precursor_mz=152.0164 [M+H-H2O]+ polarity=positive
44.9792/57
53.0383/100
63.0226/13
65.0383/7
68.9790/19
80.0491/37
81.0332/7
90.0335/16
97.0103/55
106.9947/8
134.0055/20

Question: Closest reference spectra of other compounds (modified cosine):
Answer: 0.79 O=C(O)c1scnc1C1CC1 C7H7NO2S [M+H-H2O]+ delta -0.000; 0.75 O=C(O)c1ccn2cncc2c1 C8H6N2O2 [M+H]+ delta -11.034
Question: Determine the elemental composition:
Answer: C7H7NO2S
Question: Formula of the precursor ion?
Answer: C7H6NOS+
Question: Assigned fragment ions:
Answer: 134.0055 C7H4NS+, 106.9947 C6H3S+, 68.9790 C3HS+
Question: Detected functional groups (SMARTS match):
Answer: carboxylic acid, thiazole
Question: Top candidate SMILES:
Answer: O=C(O)c1ncsc1C1CC1
Question: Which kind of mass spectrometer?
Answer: Orbitrap ID-X
Question: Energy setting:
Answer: NCE 60
